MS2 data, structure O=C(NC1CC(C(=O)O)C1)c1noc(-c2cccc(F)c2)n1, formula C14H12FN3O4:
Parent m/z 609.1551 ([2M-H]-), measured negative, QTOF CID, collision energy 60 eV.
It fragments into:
120.026 3
140.035 13 C6H6NO3-
163.031 100 C8H4FN2O-
